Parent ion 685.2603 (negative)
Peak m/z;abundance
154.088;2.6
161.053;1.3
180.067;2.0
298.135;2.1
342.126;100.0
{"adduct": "[2M-H]-", "formula": "C18H18FN3O3", "rdbe": "11", "smiles": "O=C(O)C1CC12CCN(C(=O)c1c[nH]nc1-c1ccc(F)cc1)CC2", "instrument": "Bruker timsTOF Pro 2", "collision_energy": "40 eV", "ccs": "260.4"}
